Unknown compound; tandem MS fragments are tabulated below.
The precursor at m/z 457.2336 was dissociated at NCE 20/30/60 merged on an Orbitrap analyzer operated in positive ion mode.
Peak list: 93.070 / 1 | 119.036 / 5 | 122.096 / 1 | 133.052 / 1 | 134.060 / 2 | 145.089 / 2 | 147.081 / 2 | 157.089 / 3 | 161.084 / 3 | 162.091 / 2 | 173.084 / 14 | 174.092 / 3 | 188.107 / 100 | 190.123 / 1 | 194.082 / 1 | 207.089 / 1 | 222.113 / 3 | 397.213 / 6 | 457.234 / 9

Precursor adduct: [M+H]+
Calculate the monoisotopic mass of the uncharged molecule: 456.2260
Proposed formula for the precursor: C25H33N2O6+
Give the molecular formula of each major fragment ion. 397.213 C23H29N2O4+, 188.107 C12H14NO+, 174.092 C11H12NO+, 173.084 C11H11NO+, 157.089 C11H11N+, 119.036 C7H5NO+
Give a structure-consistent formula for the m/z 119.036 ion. C7H5NO+
Mass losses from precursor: C2H4O2 (acetic acid) to 397.213
Elemental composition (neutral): C25H32N2O6
Unsaturation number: 11
Class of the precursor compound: Plumeran-type alkaloids
Groups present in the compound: ester, alcohol, methoxy, tertiary amine, aniline nitrogen, benzene ring, pyrrolidine
What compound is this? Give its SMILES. CCC12C=CCN3CCC4(c5ccc(OC)cc5N(C)C4C(O)(C(=O)OC)C1OC(C)=O)C32
Identified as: Vindoline
Commonly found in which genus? Catharanthus
